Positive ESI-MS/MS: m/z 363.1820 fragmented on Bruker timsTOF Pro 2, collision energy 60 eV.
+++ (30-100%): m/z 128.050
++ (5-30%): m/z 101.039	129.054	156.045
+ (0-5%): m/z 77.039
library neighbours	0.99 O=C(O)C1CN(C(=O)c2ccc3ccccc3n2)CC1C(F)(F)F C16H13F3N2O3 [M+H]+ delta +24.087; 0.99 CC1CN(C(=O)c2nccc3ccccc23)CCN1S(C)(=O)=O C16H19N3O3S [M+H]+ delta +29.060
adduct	[M+H]+
candidate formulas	C21H22N4O2 (+1.2 ppm), C14H28F2O8 (-1.4 ppm), C14H19FN10O (+5.5 ppm); 68 CHNOPSFCl formulas within 10 ppm
formula	C21H22N4O2
precursor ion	C21H23N4O2+
fragments	156.045 C10H6NO+; 128.050 C9H6N+; 77.039 C6H5+
rdbe	13
smiles	CC(C)c1nnc(C23CCC2CCN3C(=O)c2cncc3ccccc23)o1
